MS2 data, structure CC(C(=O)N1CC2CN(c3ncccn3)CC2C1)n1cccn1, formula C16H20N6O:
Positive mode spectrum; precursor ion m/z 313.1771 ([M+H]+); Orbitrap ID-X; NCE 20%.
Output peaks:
95.060	25	C5H7N2+
189.113	65	C10H13N4+
191.129	35	C10H15N4+
245.139	85	C13H17N4O+
313.177	999	C16H21N6O+
